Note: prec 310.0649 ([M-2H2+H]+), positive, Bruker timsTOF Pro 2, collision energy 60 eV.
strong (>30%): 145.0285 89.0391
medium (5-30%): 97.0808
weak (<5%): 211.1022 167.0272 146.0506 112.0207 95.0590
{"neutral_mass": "313.0885", "formula": "C16H15N3O2S", "fragments": "145.0285 C9H5O2+, 112.0207 C5H6NS+, 89.0391 C7H5+", "groups": "amide; tertiary amine; benzene ring; furan; thiazole", "smiles": "c1c(C(=O)Nc2nc3c(s2)CN(C)CC3)oc2ccccc12"}
